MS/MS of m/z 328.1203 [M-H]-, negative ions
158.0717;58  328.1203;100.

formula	C19H15N5O
precursor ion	C19H14N5O-
rdbe	15
smiles	O=C(Nc1cccc2ncccc12)c1ccc2nc(C3CC3)cn2n1
instrument	Orbitrap ID-X
collision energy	NCE 20
